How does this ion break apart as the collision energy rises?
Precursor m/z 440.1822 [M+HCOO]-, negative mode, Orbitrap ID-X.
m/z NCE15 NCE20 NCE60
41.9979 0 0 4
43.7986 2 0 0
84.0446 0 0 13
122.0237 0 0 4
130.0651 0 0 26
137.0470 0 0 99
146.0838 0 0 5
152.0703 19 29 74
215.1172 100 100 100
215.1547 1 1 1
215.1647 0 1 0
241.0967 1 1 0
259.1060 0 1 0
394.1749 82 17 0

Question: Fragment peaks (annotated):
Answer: 152.0703 C8H10NO2-; 130.0651 C9H8N-; 84.0446 C4H6NO-
Question: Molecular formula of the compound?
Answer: C22H25N3O4
Question: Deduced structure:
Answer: COc1cc(NC(=O)Nc2ccc3c(c2)CCCN3C(=O)C2CC2)cc(OC)c1
